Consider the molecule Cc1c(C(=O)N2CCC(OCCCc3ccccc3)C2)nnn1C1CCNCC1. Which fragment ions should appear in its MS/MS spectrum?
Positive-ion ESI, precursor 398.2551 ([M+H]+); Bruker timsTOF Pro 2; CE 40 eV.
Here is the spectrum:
major, >30%: 82.066 [C5H8N+] / 84.082 [C5H10N+] / 91.055 [C7H7+] / 108.082 [C7H10N+] / 136.076 [C8H10NO+] / 165.103. moderate, 5-30%: 84.045 [C4H6NO+] / 96.082 [C6H10N+] / 120.082 [C8H10N+] / 124.077 [C7H10NO+] / 137.108 / 148.076 / 206.155 [C13H20NO+] / 218.155 / 232.170 / 287.176.
